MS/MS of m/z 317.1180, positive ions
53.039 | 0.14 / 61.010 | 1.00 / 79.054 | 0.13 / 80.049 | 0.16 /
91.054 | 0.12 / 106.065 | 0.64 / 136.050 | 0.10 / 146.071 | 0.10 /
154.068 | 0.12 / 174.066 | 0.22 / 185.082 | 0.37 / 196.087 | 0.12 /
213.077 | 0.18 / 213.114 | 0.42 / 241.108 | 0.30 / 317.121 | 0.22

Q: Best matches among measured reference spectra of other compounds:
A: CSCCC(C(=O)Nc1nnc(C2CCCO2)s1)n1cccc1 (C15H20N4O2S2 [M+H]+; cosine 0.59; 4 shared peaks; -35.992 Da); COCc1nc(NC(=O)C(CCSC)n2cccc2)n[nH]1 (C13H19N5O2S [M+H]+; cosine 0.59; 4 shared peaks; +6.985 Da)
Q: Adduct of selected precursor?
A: [M+H]+
Q: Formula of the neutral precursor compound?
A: C14H16N6OS
Q: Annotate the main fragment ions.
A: 154.068 C8H12NS+, 106.065 C7H8N+, 80.049 C5H6N+, 79.054 C6H7+, 61.010 C2H5S+
Q: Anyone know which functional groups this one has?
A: amide, thioether, pyridine
Q: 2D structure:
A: CSCCC(C(=O)Nc1ccn2nnnc2c1)n1cccc1
Q: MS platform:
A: Orbitrap ID-X, MSn scans merged into one pseudo-MS2
Q: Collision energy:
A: NCE 20/30/40/60 merged
